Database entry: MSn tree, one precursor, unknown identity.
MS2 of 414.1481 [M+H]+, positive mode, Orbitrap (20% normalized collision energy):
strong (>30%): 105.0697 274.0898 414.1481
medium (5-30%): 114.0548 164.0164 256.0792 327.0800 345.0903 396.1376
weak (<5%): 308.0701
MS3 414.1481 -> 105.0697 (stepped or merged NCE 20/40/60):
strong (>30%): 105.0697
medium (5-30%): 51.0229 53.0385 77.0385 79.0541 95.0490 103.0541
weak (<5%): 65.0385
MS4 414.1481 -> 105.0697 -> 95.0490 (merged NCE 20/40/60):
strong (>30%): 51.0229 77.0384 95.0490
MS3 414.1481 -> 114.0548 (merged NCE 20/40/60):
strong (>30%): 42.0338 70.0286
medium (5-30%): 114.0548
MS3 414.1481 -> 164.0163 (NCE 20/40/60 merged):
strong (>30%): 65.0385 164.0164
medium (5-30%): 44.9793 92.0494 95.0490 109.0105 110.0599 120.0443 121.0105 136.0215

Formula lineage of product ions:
C21H24N3O4S+ -(C13H15N3O4S)-> C8H9+
C21H24N3O4S+ -(C16H16N2O2S)-> C5H8NO2+
C21H24N3O4S+ -(C13H18N2O3)-> C8H6NOS+
FORMULA	C21H23N3O4S
SMILES	Cc1cccc(CN2N=C(C(=O)N3CCOCC3)S(=O)(=O)c3ccc(C)cc32)c1
